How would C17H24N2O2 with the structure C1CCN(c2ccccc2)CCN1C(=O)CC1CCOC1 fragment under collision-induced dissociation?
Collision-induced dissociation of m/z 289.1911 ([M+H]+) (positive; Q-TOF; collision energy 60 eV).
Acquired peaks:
# dominant [>30%]
120.081, 106.065, 77.039, 69.034
# intermediate [5-30%]
134.097, 132.081, 118.065, 117.058, 104.050, 103.054, 91.055, 79.054, 67.055
# minor [<5%]
175.088, 149.108, 130.065, 97.065, 94.065, 92.050, 78.047
CCS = 162.9
